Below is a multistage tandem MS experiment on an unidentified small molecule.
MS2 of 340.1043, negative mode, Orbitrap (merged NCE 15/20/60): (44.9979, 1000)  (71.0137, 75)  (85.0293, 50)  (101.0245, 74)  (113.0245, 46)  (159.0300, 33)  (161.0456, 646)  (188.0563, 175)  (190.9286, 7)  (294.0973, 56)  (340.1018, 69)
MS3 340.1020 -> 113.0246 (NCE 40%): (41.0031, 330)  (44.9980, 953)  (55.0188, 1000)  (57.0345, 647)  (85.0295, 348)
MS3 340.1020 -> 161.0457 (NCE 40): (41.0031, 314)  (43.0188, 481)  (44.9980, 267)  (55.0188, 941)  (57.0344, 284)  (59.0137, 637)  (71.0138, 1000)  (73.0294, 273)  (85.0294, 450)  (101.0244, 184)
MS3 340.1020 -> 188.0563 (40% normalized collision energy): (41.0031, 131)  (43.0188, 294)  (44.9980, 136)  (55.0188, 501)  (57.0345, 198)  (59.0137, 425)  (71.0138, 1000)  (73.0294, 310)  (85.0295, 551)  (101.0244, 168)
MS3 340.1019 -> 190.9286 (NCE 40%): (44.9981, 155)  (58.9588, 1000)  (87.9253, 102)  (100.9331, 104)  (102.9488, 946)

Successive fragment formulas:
C15H18NO8- -(C10H13NO5)-> C5H5O3-
C15H18NO8- -(C9H9NO3)-> C6H9O5-
C15H18NO8- -(C8H8O3)-> C7H10NO5-
- Which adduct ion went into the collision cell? [M+HCOO]-
- Neutral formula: C14H17NO6
- Molecule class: Organooxygen compounds / Carbohydrates and carbohydrate conjugates
- Chemical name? Prulaurasin
- Give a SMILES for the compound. N#CC(OC1OC(CO)C(O)C(O)C1O)c1ccccc1
- Has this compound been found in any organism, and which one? Passiflora edulis, Sambucus nigra and others
